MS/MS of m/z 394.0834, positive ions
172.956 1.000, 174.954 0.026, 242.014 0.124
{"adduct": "[M+H]+", "neutral_mass": "393.0759", "candidate_formulas": "C17H17Cl2N5O2 (+0.5 ppm), C11H23NO10S2 (-0.5 ppm), C16H21Cl2NO6 (+3.9 ppm); 177 CHNOPSFCl formulas within 10 ppm", "formula": "C17H17Cl2N5O2", "smiles": "O=C(C1CCCN1C(=O)c1ccc(Cl)c(Cl)c1)N1CCn2cnnc2C1", "instrument": "Bruker timsTOF Pro 2", "collision_energy": "40 eV", "ccs": "192.0"}
